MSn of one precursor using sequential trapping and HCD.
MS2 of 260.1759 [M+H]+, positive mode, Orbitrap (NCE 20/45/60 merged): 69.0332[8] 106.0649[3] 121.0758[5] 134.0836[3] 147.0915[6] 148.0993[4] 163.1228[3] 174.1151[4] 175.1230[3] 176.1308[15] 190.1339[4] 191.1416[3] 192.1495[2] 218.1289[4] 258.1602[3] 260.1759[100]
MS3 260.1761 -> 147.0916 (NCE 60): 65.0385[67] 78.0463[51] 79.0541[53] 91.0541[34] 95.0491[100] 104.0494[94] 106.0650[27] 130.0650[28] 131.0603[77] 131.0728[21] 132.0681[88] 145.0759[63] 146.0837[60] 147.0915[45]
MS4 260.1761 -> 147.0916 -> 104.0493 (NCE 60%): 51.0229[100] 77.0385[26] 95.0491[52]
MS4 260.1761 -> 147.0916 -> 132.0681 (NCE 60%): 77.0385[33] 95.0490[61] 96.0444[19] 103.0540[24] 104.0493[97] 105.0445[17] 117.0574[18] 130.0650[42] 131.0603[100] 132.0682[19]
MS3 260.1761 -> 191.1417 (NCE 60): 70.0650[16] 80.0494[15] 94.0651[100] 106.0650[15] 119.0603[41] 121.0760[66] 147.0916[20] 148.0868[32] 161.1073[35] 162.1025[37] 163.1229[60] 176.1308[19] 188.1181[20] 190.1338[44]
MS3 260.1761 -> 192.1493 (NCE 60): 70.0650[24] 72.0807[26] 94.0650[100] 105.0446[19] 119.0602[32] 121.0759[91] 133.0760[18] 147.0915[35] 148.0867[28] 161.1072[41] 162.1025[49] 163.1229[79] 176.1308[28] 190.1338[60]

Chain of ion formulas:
C15H22N3O+ -(C6H11NO)-> C9H11N2+ -(C2H5N)-> C7H6N+
C15H22N3O+ -(C6H11NO)-> C9H11N2+ -(CH3)-> C8H8N2+
C15H22N3O+ -(C4H5O)-> C11H17N3+
C15H22N3O+ -(C4H4O)-> C11H18N3+
Q: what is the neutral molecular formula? C15H21N3O
Please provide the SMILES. Cc1cc(CNC(=O)C2CC2)cc(N2CCCC2)n1
